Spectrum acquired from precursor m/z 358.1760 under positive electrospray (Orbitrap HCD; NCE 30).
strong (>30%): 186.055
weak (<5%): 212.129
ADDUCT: [M+H]+
NEUTRAL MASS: 357.1689
FORMULA: C19H23N3O4
PRECURSOR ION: C19H24N3O4+
FRAGMENTS: 186.055 C11H8NO2+
RDBE: 10
SMILES: CCOC(=O)N1CCC(NC(=O)c2c(OC)cnc3ccccc23)CC1
